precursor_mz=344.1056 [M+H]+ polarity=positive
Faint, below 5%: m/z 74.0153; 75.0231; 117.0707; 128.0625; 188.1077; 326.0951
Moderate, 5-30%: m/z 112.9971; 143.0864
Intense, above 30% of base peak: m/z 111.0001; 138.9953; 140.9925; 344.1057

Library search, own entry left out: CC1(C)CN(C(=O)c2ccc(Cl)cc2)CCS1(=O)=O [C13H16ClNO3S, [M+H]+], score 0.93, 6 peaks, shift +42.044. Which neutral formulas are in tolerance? C17H17N3O3S (-2.2 ppm), C19H18ClNO3 (+2.3 ppm), C10H23ClN5O2PS (-4.5 ppm), C12H20F3N3OS2 (-4.9 ppm), C14H18ClF4NO2 (+6.1 ppm); 80 CHNOPSFCl formulas within 10 ppm. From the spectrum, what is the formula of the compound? C19H18ClNO3. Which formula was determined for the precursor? C19H19ClNO3+. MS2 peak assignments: 188.1077 C12H14NO+, 143.0864 C11H11+, 138.9953 C7H4ClO+, 111.0001 C6H4Cl+, 75.0231 C6H3+. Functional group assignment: carboxylic acid, amide, benzene ring, piperidine, aryl chloride. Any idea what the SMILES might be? O=C(O)c1ccccc1C1CCN(C(=O)c2ccc(Cl)cc2)CC1. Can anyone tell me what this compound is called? 2-[1-(4-chlorobenzoyl)piperidin-4-yl]benzoic acid. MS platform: Bruker timsTOF Pro 2. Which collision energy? 20/40/60 eV combined. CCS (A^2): 182.1.
